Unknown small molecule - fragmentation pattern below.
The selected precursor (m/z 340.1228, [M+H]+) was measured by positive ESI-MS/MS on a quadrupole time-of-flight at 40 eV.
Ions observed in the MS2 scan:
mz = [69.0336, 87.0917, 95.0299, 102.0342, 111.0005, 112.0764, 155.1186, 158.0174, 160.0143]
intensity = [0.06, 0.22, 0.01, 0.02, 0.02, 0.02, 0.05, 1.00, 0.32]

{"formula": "C16H19ClFN3O2", "smiles": "O=C(CNc1c(F)cccc1Cl)N1CCN(C(=O)C2CC2)CC1"}
